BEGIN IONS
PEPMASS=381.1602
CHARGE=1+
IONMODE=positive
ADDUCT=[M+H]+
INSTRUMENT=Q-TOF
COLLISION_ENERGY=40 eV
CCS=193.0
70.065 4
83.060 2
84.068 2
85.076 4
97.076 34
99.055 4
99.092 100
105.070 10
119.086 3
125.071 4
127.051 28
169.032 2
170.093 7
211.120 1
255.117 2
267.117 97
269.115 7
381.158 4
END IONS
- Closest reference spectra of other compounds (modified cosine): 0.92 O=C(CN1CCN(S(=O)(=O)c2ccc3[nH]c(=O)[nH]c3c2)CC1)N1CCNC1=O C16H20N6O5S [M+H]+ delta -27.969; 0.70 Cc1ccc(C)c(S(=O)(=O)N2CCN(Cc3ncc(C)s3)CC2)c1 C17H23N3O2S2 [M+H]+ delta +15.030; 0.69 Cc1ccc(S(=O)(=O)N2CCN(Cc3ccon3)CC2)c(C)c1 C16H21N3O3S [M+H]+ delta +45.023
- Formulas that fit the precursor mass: C18H30Cl2O4 (+2.1 ppm), C17H24N4O4S (+2.9 ppm), C15H21FN8OS (-3.6 ppm), C9H20F4N8O4 (-3.8 ppm), C15H29F4O2PS (-8.6 ppm); 106 CHNOPSFCl formulas within 10 ppm
- MolecularFormula: C17H24N4O4S
- SMILES: Cc1ccc(S(=O)(=O)N2CCN(CC(=O)N3CCNC3=O)CC2)c(C)c1
